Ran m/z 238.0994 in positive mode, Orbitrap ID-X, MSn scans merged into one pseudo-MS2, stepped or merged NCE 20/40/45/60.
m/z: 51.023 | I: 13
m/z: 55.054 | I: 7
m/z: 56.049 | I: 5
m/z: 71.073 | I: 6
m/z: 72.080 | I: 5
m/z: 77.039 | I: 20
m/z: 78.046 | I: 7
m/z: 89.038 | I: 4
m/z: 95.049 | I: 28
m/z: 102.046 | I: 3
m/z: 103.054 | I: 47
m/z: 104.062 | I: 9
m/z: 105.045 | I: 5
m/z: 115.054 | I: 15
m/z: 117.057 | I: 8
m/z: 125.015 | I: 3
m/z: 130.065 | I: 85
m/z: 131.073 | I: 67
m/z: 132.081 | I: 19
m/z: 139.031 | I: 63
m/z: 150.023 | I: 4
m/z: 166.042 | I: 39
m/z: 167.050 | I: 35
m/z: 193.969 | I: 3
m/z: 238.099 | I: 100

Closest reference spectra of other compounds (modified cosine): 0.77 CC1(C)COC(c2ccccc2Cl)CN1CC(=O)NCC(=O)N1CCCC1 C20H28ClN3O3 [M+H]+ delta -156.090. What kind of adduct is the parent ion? [M+H-H2O]+. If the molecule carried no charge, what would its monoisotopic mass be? 255.1026. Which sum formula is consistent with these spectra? C13H18ClNO2. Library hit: hydroxybupropion. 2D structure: CC(NC(C)(C)CO)C(=O)c1cccc(Cl)c1.
